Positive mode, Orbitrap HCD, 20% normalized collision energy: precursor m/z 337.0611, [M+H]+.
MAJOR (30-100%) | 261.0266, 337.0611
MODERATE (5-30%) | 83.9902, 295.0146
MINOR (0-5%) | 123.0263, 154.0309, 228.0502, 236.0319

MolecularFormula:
C14H16N4S3
Major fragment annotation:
295.0146 C11H11N4S3+; 261.0266 C11H9N4S2+; 228.0502 C8H12N4S2+
In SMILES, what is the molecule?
CC(C)SCc1nnc2sc(CSc3ccccc3)nn12
